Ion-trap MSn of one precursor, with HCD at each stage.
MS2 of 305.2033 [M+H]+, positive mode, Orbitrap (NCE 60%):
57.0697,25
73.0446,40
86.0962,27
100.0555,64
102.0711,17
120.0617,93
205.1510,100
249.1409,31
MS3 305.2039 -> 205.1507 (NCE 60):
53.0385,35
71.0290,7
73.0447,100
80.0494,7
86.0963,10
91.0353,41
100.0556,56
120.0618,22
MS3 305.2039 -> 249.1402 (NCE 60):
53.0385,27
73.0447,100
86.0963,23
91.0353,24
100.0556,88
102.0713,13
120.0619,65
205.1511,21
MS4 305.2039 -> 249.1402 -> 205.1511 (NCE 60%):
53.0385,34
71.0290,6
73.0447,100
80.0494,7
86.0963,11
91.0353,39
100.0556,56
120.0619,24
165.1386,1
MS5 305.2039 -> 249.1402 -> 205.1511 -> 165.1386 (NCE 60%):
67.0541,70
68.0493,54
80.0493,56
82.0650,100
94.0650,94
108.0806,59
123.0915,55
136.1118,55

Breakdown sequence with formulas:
C15H27F2N2O2+ -(C5H8O2)-> C10H19F2N2+
C15H27F2N2O2+ -(CH9FO)-> C14H18FN2O+
formula	C15H26F2N2O2
smiles	CC(C)(C)OC(=O)N1CCC(N2CCCCC2)C(F)(F)C1
